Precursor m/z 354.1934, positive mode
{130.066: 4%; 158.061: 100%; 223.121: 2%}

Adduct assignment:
[M+H]+
Candidate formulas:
C19H23N5O2 (+2.7 ppm), C15H31NO6S (-3.1 ppm), C19H31NOS2 (+4.0 ppm); 33 CHNOPSFCl formulas within 10 ppm
Neutral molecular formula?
C19H23N5O2
Product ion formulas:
158.061 C10H8NO+; 130.066 C9H8N+
RDBE:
11
Can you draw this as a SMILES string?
Cn1cnnc1C1CC(O)C(CNC(=O)c2cn(C)c3ccccc23)C1
Instrument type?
Bruker timsTOF Pro 2
Energy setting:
40 eV
Collision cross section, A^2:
188.3
